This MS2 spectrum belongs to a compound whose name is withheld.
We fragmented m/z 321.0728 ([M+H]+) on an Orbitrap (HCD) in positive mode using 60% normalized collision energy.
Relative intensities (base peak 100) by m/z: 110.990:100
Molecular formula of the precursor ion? C15H17N2O2S2+
Exercise: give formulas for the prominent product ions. 110.990 C5H3OS+
Formula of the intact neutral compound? C15H16N2O2S2
Note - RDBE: 9
Q: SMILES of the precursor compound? CC1CN(C(=O)c2cccs2)CCN1C(=O)c1cccs1
